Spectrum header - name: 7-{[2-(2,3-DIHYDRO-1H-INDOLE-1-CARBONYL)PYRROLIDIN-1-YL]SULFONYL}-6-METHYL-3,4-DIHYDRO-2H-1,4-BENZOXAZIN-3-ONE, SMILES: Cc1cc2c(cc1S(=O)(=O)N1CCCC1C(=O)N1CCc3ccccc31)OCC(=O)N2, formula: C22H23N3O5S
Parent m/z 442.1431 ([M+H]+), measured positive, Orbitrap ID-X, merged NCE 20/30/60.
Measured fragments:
productMz <- c(134.0600, 162.0550, 178.0499, 180.0656, 190.0611, 226.0171, 295.0750, 442.1434)
intensity <- c(0.39, 0.33, 0.28, 0.09, 0.10, 0.59, 1.00, 0.10)
